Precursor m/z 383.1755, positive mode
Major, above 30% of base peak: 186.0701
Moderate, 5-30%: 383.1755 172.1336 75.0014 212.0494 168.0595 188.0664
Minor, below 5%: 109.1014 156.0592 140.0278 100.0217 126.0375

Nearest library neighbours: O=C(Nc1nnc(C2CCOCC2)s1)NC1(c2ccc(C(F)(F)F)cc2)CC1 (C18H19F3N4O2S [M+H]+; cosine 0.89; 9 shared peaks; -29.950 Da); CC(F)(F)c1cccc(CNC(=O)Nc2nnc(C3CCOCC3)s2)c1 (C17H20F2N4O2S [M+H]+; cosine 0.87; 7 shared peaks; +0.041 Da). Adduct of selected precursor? [M+H]+. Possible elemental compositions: C10H26N10O2S2 (+0.2 ppm), C19H27ClF4O (-1.1 ppm), C17H26N4O4S (+2.0 ppm); 87 CHNOPSFCl formulas within 10 ppm. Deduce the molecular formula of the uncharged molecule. C17H26N4O4S. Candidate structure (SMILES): CC(NC(=O)Nc1nnc(C2CCOCC2)s1)C1CC(C(=O)O)C1(C)C. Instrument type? Bruker timsTOF Pro 2. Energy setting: stepped 20/40/60 eV. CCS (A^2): 196.8.
